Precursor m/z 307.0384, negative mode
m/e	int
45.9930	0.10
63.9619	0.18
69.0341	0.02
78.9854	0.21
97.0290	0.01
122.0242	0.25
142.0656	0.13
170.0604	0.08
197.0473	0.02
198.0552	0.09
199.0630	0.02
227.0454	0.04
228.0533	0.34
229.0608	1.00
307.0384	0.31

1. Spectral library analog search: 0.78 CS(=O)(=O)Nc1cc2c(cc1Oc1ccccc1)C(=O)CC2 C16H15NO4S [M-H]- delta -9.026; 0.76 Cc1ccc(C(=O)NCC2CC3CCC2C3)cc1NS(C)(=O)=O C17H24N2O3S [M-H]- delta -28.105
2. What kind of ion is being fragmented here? [M-H]-
3. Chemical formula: C13H12N2O5S
4. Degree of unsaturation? 9
5. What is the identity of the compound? nimesulide
6. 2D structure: CS(=O)(=O)Nc1ccc([N+](=O)[O-])cc1Oc1ccccc1
7. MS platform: Orbitrap ID-X
8. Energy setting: stepped or merged NCE 20/30/60
